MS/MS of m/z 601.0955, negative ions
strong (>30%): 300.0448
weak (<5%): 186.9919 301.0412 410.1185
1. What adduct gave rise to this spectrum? [2M-H]-
2. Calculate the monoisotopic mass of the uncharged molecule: 301.0517
3. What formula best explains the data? C13H13ClFNO4
4. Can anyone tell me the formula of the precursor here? C26H25Cl2F2N2O8-
5. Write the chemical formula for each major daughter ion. 300.0448 C13H12ClFNO4-
6. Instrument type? Bruker timsTOF Pro 2
7. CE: 40 eV
8. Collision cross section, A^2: 222.7
